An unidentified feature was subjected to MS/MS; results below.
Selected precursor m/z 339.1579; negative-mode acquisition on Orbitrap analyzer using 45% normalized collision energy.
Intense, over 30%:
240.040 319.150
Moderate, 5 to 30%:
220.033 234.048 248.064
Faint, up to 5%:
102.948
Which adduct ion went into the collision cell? [M-H]-. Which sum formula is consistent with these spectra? C19H23F3O2. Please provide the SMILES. CCCCCCCCC=C1C=C(C(F)(F)F)c2cc(O)c(O)cc21. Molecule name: (E/Z)-E64FC26.
